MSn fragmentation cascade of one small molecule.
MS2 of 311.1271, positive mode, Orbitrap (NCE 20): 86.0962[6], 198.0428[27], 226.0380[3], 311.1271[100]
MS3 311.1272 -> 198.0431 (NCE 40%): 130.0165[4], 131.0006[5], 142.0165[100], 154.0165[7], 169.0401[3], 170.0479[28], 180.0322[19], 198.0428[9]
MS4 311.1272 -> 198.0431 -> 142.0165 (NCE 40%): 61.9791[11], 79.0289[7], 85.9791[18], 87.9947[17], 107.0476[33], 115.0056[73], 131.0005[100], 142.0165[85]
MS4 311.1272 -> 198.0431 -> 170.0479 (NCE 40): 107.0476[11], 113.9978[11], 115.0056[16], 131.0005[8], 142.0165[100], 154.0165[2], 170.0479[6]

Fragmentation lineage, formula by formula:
C14H20ClN4O2+ -(C6H11NO)-> C8H9ClN3O+ -(C3H4O)-> C5H5ClN3+
C14H20ClN4O2+ -(C6H11NO)-> C8H9ClN3O+ -(CO)-> C7H9ClN3+
1. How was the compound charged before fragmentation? [M+H]+
2. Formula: C14H19ClN4O2
3. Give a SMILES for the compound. O=C(C1CN(c2ncc(Cl)cn2)CCO1)N1CCCCC1
4. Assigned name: 4-(5-chloropyrimidin-2-yl)-2-(piperidine-1-carbonyl)morpholine
